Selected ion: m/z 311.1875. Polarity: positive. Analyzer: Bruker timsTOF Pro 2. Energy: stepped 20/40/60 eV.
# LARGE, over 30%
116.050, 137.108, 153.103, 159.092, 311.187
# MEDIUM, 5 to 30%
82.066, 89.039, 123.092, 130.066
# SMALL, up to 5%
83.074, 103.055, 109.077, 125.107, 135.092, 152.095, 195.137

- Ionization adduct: [M+H]+
- Molecular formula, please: C18H22N4O
- Name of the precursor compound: 3-{[3-(1,3,5-trimethyl-1H-pyrazol-4-yl)morpholin-4-yl]methyl}benzonitrile
- Identify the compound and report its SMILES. Cc1nn(C)c(C)c1C1COCCN1Cc1cccc(C#N)c1
